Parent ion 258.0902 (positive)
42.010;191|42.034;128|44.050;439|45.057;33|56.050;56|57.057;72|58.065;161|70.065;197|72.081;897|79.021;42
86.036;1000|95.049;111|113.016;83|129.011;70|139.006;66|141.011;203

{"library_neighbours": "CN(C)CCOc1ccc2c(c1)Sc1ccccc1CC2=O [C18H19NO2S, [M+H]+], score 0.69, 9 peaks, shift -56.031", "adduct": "[M+H]+", "neutral_mass": "257.0819", "formula": "C12H16ClNO3", "precursor_ion": "C12H17ClNO3+", "fragments": "141.011 C7H6ClO+, 86.036 C4H6O2+, 72.081 C4H10N+, 70.065 C4H8N+, 44.050 C2H6N+", "rdbe": "5", "smiles": "CN(C)CCOC(=O)COc1ccc(Cl)cc1", "name": "meclofenoxate", "instrument": "Orbitrap ID-X", "collision_energy": "NCE 60"}
